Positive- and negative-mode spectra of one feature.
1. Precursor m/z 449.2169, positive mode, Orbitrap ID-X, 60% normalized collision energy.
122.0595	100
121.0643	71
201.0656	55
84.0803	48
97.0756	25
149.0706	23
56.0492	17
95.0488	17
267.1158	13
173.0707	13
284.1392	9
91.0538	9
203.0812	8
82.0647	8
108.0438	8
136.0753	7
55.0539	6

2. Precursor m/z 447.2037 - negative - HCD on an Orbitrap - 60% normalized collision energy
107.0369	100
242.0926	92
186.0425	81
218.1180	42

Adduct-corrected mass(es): 448.2096 from 449.2169 as [M+H]+, 448.2110 from 447.2037 as [M-H]-.
Determine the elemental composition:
C25H28N4O4
Exercise: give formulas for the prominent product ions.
from the [M-H]- precursor, 242.0926 C13H12N3O2-; 218.1180 C13H16NO2-
Output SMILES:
COc1ccc(-n2nc(N3CCCC(C(=O)NCc4cccc(OC)c4)C3)ccc2=O)cc1
What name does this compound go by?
1-[1-(4-METHOXYPHENYL)-6-OXO-1,6-DIHYDROPYRIDAZIN-3-YL]-N-[(3-METHOXYPHENYL)METHYL]PIPERIDINE-3-CARBOXAMIDE
